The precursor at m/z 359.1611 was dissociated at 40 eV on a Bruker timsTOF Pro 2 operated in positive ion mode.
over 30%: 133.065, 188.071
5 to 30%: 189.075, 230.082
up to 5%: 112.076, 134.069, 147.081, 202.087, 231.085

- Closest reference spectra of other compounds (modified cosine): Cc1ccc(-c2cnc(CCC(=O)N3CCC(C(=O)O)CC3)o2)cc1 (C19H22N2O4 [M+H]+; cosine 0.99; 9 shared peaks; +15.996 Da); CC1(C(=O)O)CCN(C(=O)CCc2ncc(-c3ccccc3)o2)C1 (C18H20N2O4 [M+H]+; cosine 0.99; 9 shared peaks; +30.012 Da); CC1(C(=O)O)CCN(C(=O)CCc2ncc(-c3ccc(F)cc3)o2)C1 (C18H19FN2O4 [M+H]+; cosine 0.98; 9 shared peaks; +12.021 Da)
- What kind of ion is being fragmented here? [M+H]+
- Neutral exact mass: 358.1529
- Identify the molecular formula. C19H22N2O5
- Write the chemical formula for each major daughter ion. 230.082 C13H12NO3+; 188.071 C11H10NO2+
- What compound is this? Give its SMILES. COc1ccc(-c2cnc(CCC(=O)N3CCC(C)(C(=O)O)C3)o2)cc1
